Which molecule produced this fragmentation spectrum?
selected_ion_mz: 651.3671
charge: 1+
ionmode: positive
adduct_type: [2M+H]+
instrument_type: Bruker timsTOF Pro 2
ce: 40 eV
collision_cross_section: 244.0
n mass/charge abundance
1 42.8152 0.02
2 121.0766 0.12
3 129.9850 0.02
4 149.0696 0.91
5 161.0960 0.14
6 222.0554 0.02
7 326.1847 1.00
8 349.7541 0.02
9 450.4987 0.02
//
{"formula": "C19H23N3O2", "smiles": "COc1cccc(C2CC2CNC(=O)c2cnn(C)c2C2CC2)c1"}
